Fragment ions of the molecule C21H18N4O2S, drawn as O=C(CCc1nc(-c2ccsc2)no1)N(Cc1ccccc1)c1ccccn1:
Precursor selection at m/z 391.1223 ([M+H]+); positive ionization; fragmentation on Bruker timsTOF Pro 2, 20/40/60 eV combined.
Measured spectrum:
(65.039 2)  (91.054 100) [C7H7+]  (100.022 4)  (125.017 5) [C5H5N2S+]  (136.022 13)  (149.071 4) [C8H9N2O+]  (151.033 2) [C7H7N2S+]  (177.067 7)  (179.028 36) [C8H7N2OS+]  (181.025 2)  (185.108 21) [C12H13N2+]  (207.023 31)  (267.114 3)  (391.123 19) [C21H19N4O2S+]
